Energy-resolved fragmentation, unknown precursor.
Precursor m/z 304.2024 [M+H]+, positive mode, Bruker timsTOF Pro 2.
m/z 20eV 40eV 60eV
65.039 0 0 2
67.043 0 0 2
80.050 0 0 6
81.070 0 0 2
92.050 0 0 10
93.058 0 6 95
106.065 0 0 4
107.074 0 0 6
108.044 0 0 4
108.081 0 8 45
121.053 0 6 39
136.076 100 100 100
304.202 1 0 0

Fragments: 136.076 C8H10NO+; 121.053 C7H7NO+; 108.081 C7H10N+; 93.058 C6H7N+; 92.050 C6H6N+
Formula: C17H25N3O2
Smiles: CCc1c(C(=O)N2CCC(N3CCCC3=O)CC2)ccn1C
Name: 1-[1-(2-ethyl-1-methyl-1H-pyrrole-3-carbonyl)piperidin-4-yl]pyrrolidin-2-one
